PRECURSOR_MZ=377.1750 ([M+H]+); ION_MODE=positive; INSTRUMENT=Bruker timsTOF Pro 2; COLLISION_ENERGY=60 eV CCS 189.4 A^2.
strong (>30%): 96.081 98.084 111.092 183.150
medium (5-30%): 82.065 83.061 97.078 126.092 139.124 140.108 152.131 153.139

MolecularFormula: C19H25ClN4O2
Structural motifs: tertiary amine; benzene ring; piperazine; aryl chloride
Structure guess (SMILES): Clc1cccc(-c2noc(CCN3CCN(C4CCOCC4)CC3)n2)c1
